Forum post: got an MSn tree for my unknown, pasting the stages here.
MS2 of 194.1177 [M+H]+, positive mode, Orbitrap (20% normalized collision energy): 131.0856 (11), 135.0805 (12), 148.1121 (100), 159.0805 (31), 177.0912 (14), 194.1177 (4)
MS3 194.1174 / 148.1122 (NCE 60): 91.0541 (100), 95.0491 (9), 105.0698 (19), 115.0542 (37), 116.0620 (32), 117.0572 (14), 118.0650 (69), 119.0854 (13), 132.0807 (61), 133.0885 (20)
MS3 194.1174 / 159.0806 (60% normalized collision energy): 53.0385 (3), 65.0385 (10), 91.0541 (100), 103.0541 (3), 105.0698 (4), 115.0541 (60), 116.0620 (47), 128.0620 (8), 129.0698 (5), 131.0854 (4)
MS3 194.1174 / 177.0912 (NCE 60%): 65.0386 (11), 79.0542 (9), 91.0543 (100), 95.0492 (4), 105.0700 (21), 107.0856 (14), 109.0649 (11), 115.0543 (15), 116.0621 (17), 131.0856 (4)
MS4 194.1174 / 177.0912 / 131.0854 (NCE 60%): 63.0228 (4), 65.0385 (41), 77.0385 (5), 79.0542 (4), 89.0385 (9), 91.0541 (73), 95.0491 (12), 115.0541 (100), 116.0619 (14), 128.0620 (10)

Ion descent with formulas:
C11H16NO2+, minus CH2O2 gives C10H14N+
C11H16NO2+, minus H5NO gives C11H11O+
C11H16NO2+, minus H3N gives C11H13O2+, minus CH2O2 gives C10H11+
FORMULA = C11H15NO2
SMILES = OC(=O)C(N)Cc1ccc(C)c(C)c1
